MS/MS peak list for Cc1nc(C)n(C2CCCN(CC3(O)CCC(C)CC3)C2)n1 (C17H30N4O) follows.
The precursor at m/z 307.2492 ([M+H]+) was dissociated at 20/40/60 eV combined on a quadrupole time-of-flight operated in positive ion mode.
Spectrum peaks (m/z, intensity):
mid [5-30%] at m/z 84.0809, 96.0810, 109.1015, 114.0917, 289.2394.
high [30-100%] at m/z 192.1755, 210.1861, 307.2500.
